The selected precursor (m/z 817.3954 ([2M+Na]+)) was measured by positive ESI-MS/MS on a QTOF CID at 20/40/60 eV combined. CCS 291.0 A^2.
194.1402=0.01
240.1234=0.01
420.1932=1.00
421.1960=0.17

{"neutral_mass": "397.2035", "formula": "C19H31N3O4S", "smiles": "N(CC(=O)N1CCN(CC(C)(C)O)C(C)C1)(c1ccccc1C)S(C)(=O)=O", "name": "N-{2-[4-(2-hydroxy-2-methylpropyl)-3-methylpiperazin-1-yl]-2-oxoethyl}-N-(2-methylphenyl)methanesulfonamide"}
